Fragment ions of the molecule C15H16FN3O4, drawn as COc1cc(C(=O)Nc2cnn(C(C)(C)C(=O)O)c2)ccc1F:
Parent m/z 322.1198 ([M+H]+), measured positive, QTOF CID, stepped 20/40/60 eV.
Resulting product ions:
**Major, >30%** 153.036 [C8H6FO2+] 236.084 [C11H11FN3O2+] 276.116 [C14H15FN3O2+] 322.121 [C15H17FN3O4+]
**Moderate, 5-30%** 77.040 95.030 [C6H4F+] 110.022 125.041 [C7H6FO+]
**Minor, <5%** 97.046 [C6H6F+]
Collision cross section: 180.6
